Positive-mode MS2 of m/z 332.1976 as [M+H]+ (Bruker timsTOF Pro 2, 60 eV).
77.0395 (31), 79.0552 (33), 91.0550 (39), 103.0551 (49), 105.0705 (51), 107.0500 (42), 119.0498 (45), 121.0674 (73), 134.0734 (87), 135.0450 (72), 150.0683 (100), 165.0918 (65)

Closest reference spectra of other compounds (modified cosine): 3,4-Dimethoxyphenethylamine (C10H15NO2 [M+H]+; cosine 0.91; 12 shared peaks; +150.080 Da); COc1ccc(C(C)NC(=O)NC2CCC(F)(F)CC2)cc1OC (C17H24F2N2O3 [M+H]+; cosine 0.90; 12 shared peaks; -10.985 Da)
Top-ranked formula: C18H25N3O3
Which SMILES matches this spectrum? COc1ccc(C(C)NCC2CCOC2c2ncc[nH]2)cc1OC
